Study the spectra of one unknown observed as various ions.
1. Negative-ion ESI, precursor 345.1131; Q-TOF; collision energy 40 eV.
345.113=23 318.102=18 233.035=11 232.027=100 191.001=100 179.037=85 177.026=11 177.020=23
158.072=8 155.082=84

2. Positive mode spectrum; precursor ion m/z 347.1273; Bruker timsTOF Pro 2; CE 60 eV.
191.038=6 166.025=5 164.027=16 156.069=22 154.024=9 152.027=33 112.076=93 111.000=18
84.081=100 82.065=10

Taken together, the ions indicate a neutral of 346.1204 from 345.1131 as [M-H]-, 346.1200 from 347.1273 as [M+H]+.
- Formula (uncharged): C17H19ClN4O2
- Fragment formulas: from the [M+H]+ precursor, 191.038 C10H8ClN2+, 112.076 C6H10NO+, 111.000 C6H4Cl+, 84.081 C5H10N+, 82.065 C5H8N+
- Compound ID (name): N-[1-(3-chlorophenyl)-5-methyl-1H-pyrazol-4-yl]-1-methyl-6-oxopiperidine-2-carboxamide
- Assigned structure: Cc1c(NC(=O)C2CCCC(=O)N2C)cnn1-c1cccc(Cl)c1
